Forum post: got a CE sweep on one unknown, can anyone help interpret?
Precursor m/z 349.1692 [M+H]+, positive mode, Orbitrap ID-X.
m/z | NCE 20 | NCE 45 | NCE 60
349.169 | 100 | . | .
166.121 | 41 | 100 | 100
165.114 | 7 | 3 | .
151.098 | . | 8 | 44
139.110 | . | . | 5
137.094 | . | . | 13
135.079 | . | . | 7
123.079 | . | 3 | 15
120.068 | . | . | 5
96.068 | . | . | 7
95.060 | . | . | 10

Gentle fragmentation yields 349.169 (C17H25N4O2S+) as the main ion, while stronger fragmentation makes 166.121 (C8H14N4+) the main ion.
fragments: 166.121 C8H14N4+; 151.098 C7H11N4+; 137.094 C7H11N3+; 123.079 C6H9N3+
formula: C17H24N4O2S
smiles: Cc1cc(S(=O)(=O)Nc2c(C)nc(N(C)C)nc2C)c(C)cc1C
